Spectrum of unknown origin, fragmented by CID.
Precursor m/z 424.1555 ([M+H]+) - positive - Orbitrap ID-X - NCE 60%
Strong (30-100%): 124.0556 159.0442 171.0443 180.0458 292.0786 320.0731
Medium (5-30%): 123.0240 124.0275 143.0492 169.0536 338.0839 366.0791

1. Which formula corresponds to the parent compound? C24H22FNO5
2. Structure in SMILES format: c1(F)cc(N2Cc3c(c(OCC)c4ccccc4c3OCC)C2=O)ccc1CC(=O)O
